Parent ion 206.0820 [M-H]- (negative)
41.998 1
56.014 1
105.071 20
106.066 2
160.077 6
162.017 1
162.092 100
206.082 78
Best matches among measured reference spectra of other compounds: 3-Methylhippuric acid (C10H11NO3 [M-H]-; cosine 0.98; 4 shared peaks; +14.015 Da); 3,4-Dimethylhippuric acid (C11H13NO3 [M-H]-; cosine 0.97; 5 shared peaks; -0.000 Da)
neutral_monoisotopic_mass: 207.0895
Empirical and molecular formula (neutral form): C11H13NO3
Fragmentation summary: 162.092 C10H12NO-, 160.077 C10H10NO-, 105.071 C8H9-
What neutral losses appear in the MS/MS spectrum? CO2 (carbon dioxide) to 162.092, CH2O2 (formic acid (or H2O + CO)) to 160.077
Suggested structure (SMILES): Cc1cc(C)cc(C(=O)NCC(=O)O)c1
Best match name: 3,5-dimethylbenzoic acid glycine
MS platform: Orbitrap ID-X
CE: NCE 20/30/60 merged
